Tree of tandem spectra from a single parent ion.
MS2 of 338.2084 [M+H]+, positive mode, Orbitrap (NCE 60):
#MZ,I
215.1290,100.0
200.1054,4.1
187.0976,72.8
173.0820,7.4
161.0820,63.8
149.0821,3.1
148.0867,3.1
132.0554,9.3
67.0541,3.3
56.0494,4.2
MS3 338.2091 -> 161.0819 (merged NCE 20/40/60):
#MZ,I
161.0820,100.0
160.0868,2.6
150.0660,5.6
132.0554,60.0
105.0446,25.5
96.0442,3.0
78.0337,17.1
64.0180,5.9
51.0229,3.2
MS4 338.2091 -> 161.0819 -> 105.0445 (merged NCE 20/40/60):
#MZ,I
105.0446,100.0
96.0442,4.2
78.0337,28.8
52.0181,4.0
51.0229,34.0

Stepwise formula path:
C18H24N7+ -(C10H15N3)-> C8H9N4+ -(C2H4N2)-> C6H5N2+
Deduce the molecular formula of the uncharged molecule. C18H23N7. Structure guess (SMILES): c1nc(N(C)C2CCCN(c3ncnc4c3ccn4C)C2)ncc1C.
